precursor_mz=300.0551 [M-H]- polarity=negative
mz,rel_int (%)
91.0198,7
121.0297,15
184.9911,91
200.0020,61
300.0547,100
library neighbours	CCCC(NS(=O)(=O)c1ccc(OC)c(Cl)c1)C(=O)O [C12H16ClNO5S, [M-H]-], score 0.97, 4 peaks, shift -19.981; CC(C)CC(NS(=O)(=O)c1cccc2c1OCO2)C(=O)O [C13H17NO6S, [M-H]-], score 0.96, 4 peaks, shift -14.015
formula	C12H15NO6S
smiles	CC(C)C(NS(=O)(=O)c1cccc2c1OCO2)C(=O)O
instrument	Bruker timsTOF Pro 2
collision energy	20 eV
ccs	159.9
